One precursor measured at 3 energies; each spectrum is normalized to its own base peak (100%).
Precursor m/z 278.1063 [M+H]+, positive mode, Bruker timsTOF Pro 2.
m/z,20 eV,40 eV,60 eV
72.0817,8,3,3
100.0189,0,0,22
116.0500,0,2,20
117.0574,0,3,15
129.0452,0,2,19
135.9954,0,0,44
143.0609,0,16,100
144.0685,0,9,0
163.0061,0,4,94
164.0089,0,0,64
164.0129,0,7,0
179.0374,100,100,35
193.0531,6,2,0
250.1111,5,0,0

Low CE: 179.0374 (C9H8ClN2+) most intense. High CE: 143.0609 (C9H7N2+) most intense.
fragments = 179.0374 C9H8ClN2+; 163.0061 C8H4ClN2+; 143.0609 C9H7N2+; 135.9954 C7H3ClN+; 129.0452 C8H5N2+; 117.0574 C8H7N+; 116.0500 C8H6N+; 100.0189 C7H2N+
formula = C14H16ClN3O
smiles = CCN1CCCN(c2ccc(C#N)c(Cl)c2)CC1=O
name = 2-chloro-4-(4-ethyl-3-oxo-1,4-diazepan-1-yl)benzonitrile
